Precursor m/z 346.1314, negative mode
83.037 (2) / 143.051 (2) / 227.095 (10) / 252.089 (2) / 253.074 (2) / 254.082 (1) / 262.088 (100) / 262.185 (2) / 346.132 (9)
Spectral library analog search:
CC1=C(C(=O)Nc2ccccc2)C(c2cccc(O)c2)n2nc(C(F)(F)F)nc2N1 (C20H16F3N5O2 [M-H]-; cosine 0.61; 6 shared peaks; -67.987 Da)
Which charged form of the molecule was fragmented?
[M-H]-
Monoisotopic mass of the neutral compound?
347.1382
Candidate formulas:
C11H19ClFN9O (+0.5 ppm), C19H17N5O2 (+1.3 ppm), C10H26ClN5O4S (-2.1 ppm), C16H27ClNO3P (-8.7 ppm), C11H18FN7O5 (+9.6 ppm); 62 CHNOPSFCl formulas within 10 ppm
Top-ranked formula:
C19H17N5O2
Write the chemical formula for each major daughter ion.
262.088 C17H12NO2-, 227.095 C12H11N4O-
Rings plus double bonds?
14
Output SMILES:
CC1=C(C(=O)Nc2ccccc2)C(c2cccc(O)c2)n2ncnc2N1
What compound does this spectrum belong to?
7-(3-hydroxyphenyl)-5-methyl-N-phenyl-4H,7H-[1,2,4]triazolo[1,5-a]pyrimidine-6-carboxamide
MS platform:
Bruker timsTOF Pro 2
Which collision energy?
20 eV
CCS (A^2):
184.4
